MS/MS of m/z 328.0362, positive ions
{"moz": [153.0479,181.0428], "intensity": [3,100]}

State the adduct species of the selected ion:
[M+H]+
Formula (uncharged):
C11H13N5OS3
PRECURSOR_FORMULA:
C11H14N5OS3+
Which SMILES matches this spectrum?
CSc1nnc(NC(=O)CSc2nc(C)cc(C)n2)s1
MS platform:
Orbitrap ID-X
Which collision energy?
NCE 15
